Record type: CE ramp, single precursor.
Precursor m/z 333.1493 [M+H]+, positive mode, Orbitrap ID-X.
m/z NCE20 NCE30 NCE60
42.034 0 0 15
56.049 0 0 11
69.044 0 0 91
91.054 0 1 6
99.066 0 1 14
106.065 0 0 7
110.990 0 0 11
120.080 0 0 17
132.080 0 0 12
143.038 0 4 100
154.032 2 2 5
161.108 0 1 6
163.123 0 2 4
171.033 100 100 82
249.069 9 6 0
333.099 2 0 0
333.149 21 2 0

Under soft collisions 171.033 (C5H7N4OS+) leads; under hard collisions 143.038 (C4H7N4S+) leads.
{"fragments": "171.033 C5H7N4OS+; 143.038 C4H7N4S+; 132.080 C9H10N+; 120.080 C8H10N+; 110.990 C5H3OS+; 99.066 C3H7N4+; 56.049 C3H6N+; 42.034 C2H4N+", "formula": "C15H20N6OS", "smiles": "Cc1nnc(SCC(=O)N2CCN(c3ccccc3)CC2)n1N"}
